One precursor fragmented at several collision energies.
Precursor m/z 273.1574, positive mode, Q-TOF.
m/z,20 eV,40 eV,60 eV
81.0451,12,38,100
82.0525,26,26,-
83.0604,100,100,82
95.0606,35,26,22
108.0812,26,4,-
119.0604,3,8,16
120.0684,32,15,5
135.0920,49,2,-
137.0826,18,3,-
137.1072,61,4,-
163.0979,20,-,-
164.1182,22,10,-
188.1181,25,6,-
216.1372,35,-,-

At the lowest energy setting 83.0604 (C4H7N2+) is the base peak; at the highest, 81.0451 (C4H5N2+) is.
- What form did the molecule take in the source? [M+H]+
- Identify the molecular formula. C12H16N8
- Give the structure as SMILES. Cc1cnn(C(C)C(C)Nc2ccc3nnnn3n2)c1
